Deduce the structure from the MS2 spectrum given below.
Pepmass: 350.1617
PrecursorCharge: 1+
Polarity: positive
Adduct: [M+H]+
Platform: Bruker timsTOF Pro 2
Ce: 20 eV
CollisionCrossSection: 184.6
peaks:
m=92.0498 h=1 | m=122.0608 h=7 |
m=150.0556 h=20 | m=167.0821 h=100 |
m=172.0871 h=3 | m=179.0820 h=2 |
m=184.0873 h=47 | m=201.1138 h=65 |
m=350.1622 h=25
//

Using [M+H]+, the arithmetic 350.1617 - 1.0073 gives 349.1544 Da for M.
Taking C19H19N5O2 from the 55 candidates at 10 ppm (+1.6 ppm error, RDBE 13).
Proposed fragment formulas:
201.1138 C11H13N4+, loss of C8H7NO2
184.0873 C11H10N3+, loss of C8H10N2O2
167.0821 C8H11N2O2+, loss of C11H9N3
150.0556 C8H8NO2+, loss of C11H12N4
122.0608 C7H8NO+, loss of C12H12N4O
Suggested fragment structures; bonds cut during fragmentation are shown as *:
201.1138 *N1CCc2nc[nH]c2C1c1cccnc1
184.0873 *CCc1nc[nH]c1C(*)c1cccnc1
167.0821 *N(*)C(=O)Cc1ncccc1OC
150.0556 *C(=O)Cc1ncccc1OC
Confirmed: COc1cccnc1CC(=O)N1CCc2nc[nH]c2C1c1cccnc1 (C19H19N5O2).
